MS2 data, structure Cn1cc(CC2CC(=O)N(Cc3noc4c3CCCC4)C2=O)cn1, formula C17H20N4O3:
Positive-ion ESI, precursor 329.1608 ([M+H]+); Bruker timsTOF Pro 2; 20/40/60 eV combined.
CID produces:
**+++, >30%** 95.0606 [C5H7N2+]	329.1612 [C17H21N4O3+]
**++, 5-30%** 94.0654 [C6H8N+]	121.0766 [C7H9N2+]	136.0767 [C8H10NO+]	149.0717 [C8H9N2O+]	177.0667 [C9H9N2O2+]	206.0932 [C10H12N3O2+]
